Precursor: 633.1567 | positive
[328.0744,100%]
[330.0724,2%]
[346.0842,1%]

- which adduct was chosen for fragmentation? [2M+Na]+
- Which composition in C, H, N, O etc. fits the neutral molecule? C14H15N3O3S
- Instrument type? Bruker timsTOF Pro 2
- CE: stepped 20/40/60 eV
- Collision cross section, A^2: 251.9
